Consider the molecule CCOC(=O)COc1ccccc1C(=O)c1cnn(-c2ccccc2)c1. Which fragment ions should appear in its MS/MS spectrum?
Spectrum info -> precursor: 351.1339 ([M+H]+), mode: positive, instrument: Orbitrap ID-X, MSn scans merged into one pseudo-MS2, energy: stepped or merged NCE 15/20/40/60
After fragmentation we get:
65.0385 ; intensité 0.42 | 121.0283 ; intensité 1.00 | 123.0439 ; intensité 0.22 | 151.0389 ; intensité 0.78 | 157.0759 ; intensité 0.60 | 179.0702 ; intensité 0.47 | 207.0651 ; intensité 0.64
